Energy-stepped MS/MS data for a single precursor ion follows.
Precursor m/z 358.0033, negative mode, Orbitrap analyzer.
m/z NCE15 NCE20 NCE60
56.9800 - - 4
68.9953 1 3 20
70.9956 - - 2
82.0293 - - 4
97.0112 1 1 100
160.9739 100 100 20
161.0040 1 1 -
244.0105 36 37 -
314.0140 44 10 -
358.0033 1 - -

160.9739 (C5H5O2S2-) is most intense at low collision energy but is overtaken by 97.0112 (C5H5S-) at high collision energy.
Anyone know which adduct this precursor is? [M-H]-
Elemental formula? C11H12F3NO5S2
Structural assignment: Cc1csc(C(=O)O)c1S(=O)(=O)N1CCC(O)(C(F)(F)F)C1
